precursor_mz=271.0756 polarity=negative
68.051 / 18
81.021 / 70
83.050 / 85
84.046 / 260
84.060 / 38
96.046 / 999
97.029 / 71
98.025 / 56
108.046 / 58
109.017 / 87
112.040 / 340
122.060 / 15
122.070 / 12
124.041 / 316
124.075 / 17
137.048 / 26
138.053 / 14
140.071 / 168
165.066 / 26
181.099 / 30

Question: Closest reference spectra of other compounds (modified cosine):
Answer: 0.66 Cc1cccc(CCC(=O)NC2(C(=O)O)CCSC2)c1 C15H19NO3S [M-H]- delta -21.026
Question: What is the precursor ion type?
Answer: [M-H]-
Question: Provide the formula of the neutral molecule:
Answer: C11H16N2O4S
Question: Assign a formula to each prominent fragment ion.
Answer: 140.071 C7H10NO2-, 124.041 C6H6NO2-, 112.040 C5H6NO2-, 96.046 C5H6NO-, 84.046 C4H6NO-
Question: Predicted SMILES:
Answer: CN1CC(C(=O)NC2(C(=O)O)CCSC2)CC1=O
Question: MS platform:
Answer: Bruker timsTOF Pro 2
Question: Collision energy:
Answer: 60 eV
Question: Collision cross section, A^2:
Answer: 165.6
